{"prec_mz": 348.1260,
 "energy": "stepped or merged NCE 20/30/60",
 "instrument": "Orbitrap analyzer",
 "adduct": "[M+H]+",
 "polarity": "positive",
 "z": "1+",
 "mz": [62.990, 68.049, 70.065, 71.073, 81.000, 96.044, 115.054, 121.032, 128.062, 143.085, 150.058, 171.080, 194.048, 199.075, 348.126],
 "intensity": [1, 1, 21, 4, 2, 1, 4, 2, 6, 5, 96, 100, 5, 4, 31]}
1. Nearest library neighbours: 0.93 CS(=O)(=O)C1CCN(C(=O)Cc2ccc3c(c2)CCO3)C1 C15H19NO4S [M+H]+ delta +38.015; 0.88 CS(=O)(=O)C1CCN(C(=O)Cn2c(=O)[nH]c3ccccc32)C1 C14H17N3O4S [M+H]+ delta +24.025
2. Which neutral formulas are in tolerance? C18H21NO4S (-1.2 ppm), C12H22N5O3PS (+1.8 ppm), C22H13N5 (+4.7 ppm); 37 CHNOPSFCl formulas within 5 ppm
3. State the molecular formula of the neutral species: C18H21NO4S
4. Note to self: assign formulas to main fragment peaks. 171.080 C12H11O+, 150.058 C5H12NO2S+, 70.065 C4H8N+
5. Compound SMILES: CS(=O)(=O)C1CCN(C(=O)Cc2coc3cc4c(cc23)CCC4)C1
